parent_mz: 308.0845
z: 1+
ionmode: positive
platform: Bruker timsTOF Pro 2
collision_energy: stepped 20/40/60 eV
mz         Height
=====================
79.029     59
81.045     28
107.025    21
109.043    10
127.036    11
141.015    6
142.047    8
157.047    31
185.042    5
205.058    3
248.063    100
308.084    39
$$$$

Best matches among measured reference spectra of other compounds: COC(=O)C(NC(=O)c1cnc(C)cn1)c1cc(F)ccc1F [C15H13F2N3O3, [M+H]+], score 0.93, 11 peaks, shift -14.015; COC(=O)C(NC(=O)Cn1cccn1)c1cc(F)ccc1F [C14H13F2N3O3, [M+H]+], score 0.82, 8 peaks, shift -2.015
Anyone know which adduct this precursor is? [M+H]+
Mass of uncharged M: 307.0768
Candidate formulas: C14H11F2N3O3 (+1.2 ppm), C11H16Cl2FN5 (+1.8 ppm), C17H13N3OS (-2.3 ppm), C9H17F4N3S2 (-9.0 ppm); 57 CHNOPSFCl formulas within 10 ppm
Which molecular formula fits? C14H11F2N3O3
Elemental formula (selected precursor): C14H12F2N3O3+
Assigned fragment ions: 248.063 C12H8F2N3O+; 157.047 C8H7F2O+; 79.029 C4H3N2+
Connectivity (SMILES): COC(=O)C(NC(=O)c1cnccn1)c1cc(F)ccc1F
